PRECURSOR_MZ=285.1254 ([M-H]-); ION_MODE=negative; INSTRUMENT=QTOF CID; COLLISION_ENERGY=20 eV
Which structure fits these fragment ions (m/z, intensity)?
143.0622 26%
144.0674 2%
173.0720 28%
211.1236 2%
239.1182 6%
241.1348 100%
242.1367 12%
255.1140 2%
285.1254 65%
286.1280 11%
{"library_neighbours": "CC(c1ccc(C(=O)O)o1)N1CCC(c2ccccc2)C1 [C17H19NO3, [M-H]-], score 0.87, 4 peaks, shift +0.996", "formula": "C16H18N2O3", "fragments": "241.1348 C15H17N2O-; 173.0720 C10H9N2O-; 143.0622 C9H7N2-", "rdbe": "9", "groups": "carboxylic acid, alcohol, benzene ring, pyridine, pyrrolidine", "smiles": "c1ccc2cc(CO)c(N3CCC(C)(C(=O)O)C3)nc2c1", "name": "1-[3-(hydroxymethyl)quinolin-2-yl]-3-methylpyrrolidine-3-carboxylic acid"}
